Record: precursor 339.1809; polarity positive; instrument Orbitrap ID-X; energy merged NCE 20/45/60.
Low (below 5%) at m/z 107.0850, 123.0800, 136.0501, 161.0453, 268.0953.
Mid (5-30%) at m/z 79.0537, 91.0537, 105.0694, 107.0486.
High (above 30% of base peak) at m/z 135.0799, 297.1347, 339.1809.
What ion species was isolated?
[M+H]+
Formula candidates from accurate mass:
C19H30OS2 (-0.5 ppm), C19H22N4O2 (-1.9 ppm), C12H27FN6S2 (+4.0 ppm), C13H27ClN4O4 (+4.6 ppm); 20 CHNOPSFCl formulas within 5 ppm
Molecular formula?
C19H22N4O2
Proposed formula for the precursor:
C19H23N4O2+
Determine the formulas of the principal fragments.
297.1347 C16H17N4O2+, 135.0799 C9H11O+, 107.0486 C7H7O+, 91.0537 C7H7+, 79.0537 C6H7+
Identity:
2-{[(3-ETHOXYPHENYL)METHYL]AMINO}-4-(PROPAN-2-YL)-3H,4H-PYRIDO[3,4-B]PYRAZIN-3-ONE
What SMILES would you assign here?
CCOc1cccc(CNc2nc3ccncc3n(C(C)C)c2=O)c1
